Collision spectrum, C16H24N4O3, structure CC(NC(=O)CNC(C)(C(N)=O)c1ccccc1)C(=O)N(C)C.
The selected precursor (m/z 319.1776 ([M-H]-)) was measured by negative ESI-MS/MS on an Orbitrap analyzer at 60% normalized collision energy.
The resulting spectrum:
intense (> 30 %): 41.9981 [CNO-]
moderate (5–30 %): 112.0399 [C5H6NO2-] 130.0656 [C9H8N-] 148.0761 [C9H10NO-]
faint (≤ 5 %): 41.0030 [C2HO-]
